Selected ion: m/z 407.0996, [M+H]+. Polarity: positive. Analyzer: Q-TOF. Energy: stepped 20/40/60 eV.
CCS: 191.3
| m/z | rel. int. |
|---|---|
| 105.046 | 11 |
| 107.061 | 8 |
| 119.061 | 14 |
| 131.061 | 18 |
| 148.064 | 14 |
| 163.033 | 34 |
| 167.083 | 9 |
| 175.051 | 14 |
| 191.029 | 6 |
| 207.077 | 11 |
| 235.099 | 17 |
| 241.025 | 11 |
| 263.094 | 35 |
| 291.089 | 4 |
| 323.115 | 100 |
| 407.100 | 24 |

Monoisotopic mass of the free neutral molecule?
406.0911
What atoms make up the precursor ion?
C18H17F2N4O3S+
Identify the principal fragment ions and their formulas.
323.115 C17H15N4O3+; 241.025 C10H7F2N2OS+; 207.077 C10H11N2O3+
Fragment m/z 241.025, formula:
C10H7F2N2OS+
Interpret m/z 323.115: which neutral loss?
CH2F2S
Molecular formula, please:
C18H16F2N4O3S
Total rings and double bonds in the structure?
12
Structural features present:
ester, amide, methoxy, thioether, benzene ring, pyridine, imidazole
Translate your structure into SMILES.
COC(=O)C(NC(=O)Cn1c(SC(F)F)nc2ccccc21)c1ccccn1
